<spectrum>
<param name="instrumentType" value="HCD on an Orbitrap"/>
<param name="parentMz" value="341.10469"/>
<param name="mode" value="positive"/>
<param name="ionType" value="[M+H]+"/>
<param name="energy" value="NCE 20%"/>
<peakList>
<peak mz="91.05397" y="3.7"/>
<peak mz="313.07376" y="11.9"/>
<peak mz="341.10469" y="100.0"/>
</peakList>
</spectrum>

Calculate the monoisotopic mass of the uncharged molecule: 340.0979
What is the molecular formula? C19H17ClN2O2
Identify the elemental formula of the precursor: C19H18ClN2O2+
What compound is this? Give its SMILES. CCOC(=O)c1cnc2c(Cl)cccc2c1NCc1ccccc1
